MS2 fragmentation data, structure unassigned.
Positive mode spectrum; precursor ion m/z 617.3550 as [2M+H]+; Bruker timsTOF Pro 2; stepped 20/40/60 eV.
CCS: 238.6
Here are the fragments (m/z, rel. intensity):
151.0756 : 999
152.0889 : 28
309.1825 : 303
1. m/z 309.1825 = C16H25N2O4+
2. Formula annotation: C16H24N2O4
3. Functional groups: methoxy, secondary amine, carbamate, benzene ring, piperidine
4. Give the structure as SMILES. COC(=O)N1CCC(NCc2ccc(OC)c(OC)c2)CC1
5. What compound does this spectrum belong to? methyl 4-{[(3,4-dimethoxyphenyl)methyl]amino}piperidine-1-carboxylate
